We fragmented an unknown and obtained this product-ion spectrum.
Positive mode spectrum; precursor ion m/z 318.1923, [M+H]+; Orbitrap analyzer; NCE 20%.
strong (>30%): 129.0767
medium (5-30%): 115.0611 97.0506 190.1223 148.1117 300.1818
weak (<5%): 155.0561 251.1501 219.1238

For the [M+H]+ case the neutral comes to 318.1923 - 1.0073 = 317.1850 Da.
5 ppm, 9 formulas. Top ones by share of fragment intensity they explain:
C16H23N5O2 -0.5 ppm, 100%
C11H24ClN9 +2.2 ppm, 23%
C13H24FN5O3 -4.1 ppm, 90%
On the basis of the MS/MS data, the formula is C16H23N5O2 (-0.5 ppm; 8 rings and double bonds).
Fragment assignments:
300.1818 C16H22N5O+, loss of water (H2O)
190.1223 C12H16NO+, loss of C4H8N4O
148.1117 C10H14N+, loss of C6H10N4O2
129.0767 C4H9N4O+, loss of C12H15NO
115.0611 C3H7N4O+, loss of C13H17NO
97.0506 C3H5N4+, loss of C13H19NO2
Substructures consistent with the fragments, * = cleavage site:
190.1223 *C(=O)CC1(n2cccc2)CCCCC1
148.1117 *C1(n2cccc2)CCCCC1
129.0767 *Nc1n[nH]c(COC)n1
115.0611 *Nc1n[nH]c(CO*)n1
The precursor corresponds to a C16H23N5O2 species with structure COCc1nc(NC(=O)CC2(n3cccc3)CCCCC2)n[nH]1.
